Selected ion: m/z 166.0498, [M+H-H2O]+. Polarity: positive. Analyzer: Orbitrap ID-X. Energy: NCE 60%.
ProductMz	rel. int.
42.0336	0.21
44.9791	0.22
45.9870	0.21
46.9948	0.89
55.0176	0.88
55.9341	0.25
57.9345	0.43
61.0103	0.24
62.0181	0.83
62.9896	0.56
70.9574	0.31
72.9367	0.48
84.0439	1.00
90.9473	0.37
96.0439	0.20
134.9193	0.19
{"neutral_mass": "183.0532", "formula": "C8H9NO4", "groups": "carboxylic acid, pyridine", "smiles": "C(=O)(O)Cn1c(C)cc(O)cc1=O"}
